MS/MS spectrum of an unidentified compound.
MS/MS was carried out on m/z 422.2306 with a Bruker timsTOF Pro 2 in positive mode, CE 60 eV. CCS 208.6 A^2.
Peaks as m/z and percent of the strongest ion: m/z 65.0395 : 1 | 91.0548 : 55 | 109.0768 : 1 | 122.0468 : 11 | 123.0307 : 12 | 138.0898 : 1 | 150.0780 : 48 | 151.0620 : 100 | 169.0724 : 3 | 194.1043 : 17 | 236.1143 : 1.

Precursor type [M+H]+; M(neutral) = 422.2306 - 1.0073 = 421.2233 Da.
Of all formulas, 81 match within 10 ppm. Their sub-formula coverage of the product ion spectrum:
C17H30F3N7S -0.5 ppm, 100%
C19H28FN7O3 -1.1 ppm, 100%
C22H27N7O2 +1.7 ppm, 100%
C18H32FN3O7 +2.1 ppm, 100%
Fragment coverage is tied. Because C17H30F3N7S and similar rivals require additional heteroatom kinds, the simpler C22H27N7O2 is chosen (+1.7 ppm; RDBE 13).
Sub-formulas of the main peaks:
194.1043 C8H12N5O+, loss of C14H16N2O
151.0620 C6H7N4O+, loss of C16H21N3O
150.0780 C6H8N5+, loss of C16H20N2O2
123.0307 C4H3N4O+, loss of C18H25N3O
91.0548 C7H7+, loss of C15H21N7O2; benzyl/tropylium
Spectrum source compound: Cc1nn(Cc2ccccc2)c(C)c1C1COCCN1C(=O)c1nc2n(n1)CCCN2, C22H27N7O2.
